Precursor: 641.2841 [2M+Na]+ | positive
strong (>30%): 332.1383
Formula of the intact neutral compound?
C18H19N3O2
2D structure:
N#Cc1cccc(CNC(=O)NC(CO)Cc2ccccc2)c1
Instrument:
Bruker timsTOF Pro 2
Collision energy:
20/40/60 eV combined
CCS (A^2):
241.7
